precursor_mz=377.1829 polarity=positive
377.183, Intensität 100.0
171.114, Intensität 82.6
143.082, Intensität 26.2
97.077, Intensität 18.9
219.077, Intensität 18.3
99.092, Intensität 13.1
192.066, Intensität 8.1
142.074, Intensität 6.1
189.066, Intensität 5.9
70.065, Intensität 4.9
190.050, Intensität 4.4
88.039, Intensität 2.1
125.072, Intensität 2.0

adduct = [M+H]+
formula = C18H24N4O5
fragments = 219.077 C11H11N2O3+; 171.114 C8H15N2O2+; 143.082 C6H11N2O2+; 99.092 C5H11N2+; 97.077 C5H9N2+
smiles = CCOC(=O)N1CCN(Cc2nc3cc(OC)c(OC)cc3c(=O)[nH]2)CC1
instrument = Bruker timsTOF Pro 2
collision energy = stepped 20/40/60 eV
ccs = 190.6
